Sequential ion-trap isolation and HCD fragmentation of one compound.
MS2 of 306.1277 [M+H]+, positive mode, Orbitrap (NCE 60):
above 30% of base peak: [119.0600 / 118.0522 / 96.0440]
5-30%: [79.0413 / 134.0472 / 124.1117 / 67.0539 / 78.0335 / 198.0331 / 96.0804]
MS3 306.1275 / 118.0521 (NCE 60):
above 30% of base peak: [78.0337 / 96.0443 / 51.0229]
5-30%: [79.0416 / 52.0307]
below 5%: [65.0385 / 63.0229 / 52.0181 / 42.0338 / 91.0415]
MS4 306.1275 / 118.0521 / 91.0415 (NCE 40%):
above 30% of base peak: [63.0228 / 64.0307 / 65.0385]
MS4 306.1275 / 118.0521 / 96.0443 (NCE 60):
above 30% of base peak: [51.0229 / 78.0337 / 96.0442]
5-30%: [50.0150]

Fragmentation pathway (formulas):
C15H20N3O2S+, minus C8H14NO2S gives C7H6N2+, minus CHN gives C6H5N+
{"formula": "C15H19N3O2S", "smiles": "O=S(=O)(c1cnc2ccccn12)N1CCCC(C2CC2)C1"}
